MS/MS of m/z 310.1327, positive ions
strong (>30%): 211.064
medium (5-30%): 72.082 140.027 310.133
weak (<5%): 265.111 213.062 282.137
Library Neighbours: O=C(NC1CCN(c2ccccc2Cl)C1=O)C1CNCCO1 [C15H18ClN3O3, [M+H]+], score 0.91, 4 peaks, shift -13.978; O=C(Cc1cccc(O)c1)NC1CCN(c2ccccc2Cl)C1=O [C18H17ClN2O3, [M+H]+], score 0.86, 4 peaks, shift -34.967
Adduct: [M+H]+
Candidate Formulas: C13H19N5O2S (-1.7 ppm), C15H20ClN3O2 (+3.3 ppm), C13H16FN5O3 (+5.5 ppm), C9H20F4N3O2P (+8.1 ppm), C16H15N5O2 (+9.2 ppm); 35 CHNOPSFCl formulas within 10 ppm
Formula: C15H20ClN3O2
Fragments: 211.064 C10H12ClN2O+; 140.027 C7H7ClN+; 72.082 C4H10N+
Groups: amide; lactam; primary amine; benzene ring; aryl chloride
Smiles: CC(C)C(N)C(=O)NC1CCN(c2ccccc2Cl)C1=O
Instrument: Bruker timsTOF Pro 2
Collision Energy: 20 eV
Ccs: 171.5
